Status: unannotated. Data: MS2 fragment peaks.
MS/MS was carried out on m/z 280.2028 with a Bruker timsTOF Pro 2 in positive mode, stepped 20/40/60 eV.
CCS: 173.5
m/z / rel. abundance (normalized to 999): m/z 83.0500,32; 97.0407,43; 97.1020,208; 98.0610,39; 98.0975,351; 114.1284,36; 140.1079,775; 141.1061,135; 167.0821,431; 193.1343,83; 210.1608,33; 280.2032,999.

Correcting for [M+H]+, the parent compound comes out at 280.2028 - 1.0073 = 279.1955 Da.
9 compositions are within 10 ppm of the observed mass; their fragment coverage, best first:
C15H25N3O2 +3.0 ppm, 72%
C8H22FN9O +8.6 ppm, 52%
C10H26ClN7 +6.1 ppm, 15%
C8H25N9S +0.6 ppm, 11%
Top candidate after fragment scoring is C15H25N3O2 at +3.0 ppm with RDBE 5.
Fragments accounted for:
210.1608 C11H20N3O+, loss of C4H6O
167.0821 C8H11N2O2+, loss of C7H15N
140.1079 C8H14NO+, loss of C7H12N2O
114.1284 C7H16N+, loss of C8H10N2O2
98.0975 C6H12N+, loss of C9H14N2O2
98.0610 C5H8NO+, loss of C10H18N2O
97.1020 C7H13+, loss of C8H13N3O2
97.0407 C4H5N2O+, loss of C11H21NO
83.0500 C5H7O+, loss of C10H19N3O
Taken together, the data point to CCCc1ncc(CNC(=O)N2CC(C)CC2(C)C)o1 (C15H25N3O2).
